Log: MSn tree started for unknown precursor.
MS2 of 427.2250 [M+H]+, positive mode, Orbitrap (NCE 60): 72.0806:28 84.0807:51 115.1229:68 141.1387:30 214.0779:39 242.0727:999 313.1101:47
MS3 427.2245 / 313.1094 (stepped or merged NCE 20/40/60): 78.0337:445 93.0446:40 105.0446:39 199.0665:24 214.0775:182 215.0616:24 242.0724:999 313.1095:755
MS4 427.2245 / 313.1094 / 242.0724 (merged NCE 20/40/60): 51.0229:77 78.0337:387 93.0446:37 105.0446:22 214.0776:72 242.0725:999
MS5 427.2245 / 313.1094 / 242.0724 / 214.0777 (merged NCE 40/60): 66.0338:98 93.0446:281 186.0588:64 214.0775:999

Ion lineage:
C22H28FN6O2+, minus C6H14N2 gives C16H14FN4O2+, minus C3H5NO gives C13H9FN3O+, minus CO gives C12H9FN3+
1. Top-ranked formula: C22H27FN6O2
2. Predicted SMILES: CCN1CCN(CCNC(=O)Cn2c(=O)n(-c3ccc(F)cc3)c3ncccc32)CC1
3. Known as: N-[2-(4-ETHYLPIPERAZIN-1-YL)ETHYL]-2-[3-(4-FLUOROPHENYL)-2-OXO-1H,2H,3H-IMIDAZO[4,5-B]PYRIDIN-1-YL]ACETAMIDE
